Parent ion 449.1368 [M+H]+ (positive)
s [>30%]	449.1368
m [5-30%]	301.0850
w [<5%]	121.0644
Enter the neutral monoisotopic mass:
448.1302
Formula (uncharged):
C24H21ClN4O3
RDB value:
16
Best-matching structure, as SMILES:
COc1ccccc1CC(=O)N1CCc2c(nc3cc(-c4ccccc4Cl)[nH]n3c2=O)C1
MS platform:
Orbitrap ID-X
CE:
NCE 20
